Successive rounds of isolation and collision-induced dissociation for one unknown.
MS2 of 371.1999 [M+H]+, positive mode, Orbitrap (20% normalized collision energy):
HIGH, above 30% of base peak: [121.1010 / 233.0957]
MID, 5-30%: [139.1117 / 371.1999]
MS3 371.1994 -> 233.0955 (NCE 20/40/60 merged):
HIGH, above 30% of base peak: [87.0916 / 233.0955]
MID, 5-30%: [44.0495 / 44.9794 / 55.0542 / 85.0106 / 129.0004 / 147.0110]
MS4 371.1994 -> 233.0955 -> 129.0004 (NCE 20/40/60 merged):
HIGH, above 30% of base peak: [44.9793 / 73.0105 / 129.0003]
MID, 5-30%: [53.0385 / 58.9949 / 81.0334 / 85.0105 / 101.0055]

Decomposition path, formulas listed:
C18H31N2O4S+ -(C9H14O)-> C9H17N2O3S+ -(C4H12N2O)-> C5H5O2S+
Formula	C18H30N2O4S
Smiles	O=C(CCC1CCCCC1)N1CCN(C(=O)C2CCS(=O)(=O)C2)CC1
